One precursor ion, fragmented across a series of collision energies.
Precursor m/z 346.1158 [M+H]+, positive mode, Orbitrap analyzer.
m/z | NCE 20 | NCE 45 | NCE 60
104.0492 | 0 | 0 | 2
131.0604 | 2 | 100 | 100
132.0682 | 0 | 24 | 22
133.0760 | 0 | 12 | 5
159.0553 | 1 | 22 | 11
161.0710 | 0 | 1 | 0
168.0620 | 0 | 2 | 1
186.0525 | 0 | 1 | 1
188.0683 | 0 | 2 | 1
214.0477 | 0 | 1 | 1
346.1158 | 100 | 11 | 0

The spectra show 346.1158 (C18H15F3N3O+) as the strongest signal at low energy, with 131.0604 (C8H7N2+) taking its place at high energy.
Q: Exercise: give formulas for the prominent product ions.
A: 159.0553 C9H7N2O+; 133.0760 C8H9N2+; 132.0682 C8H8N2+; 131.0604 C8H7N2+
Q: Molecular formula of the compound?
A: C18H14F3N3O
Q: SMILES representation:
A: O=C(Cc1c[nH]c2ncccc12)N1CCc2c1cccc2C(F)(F)F
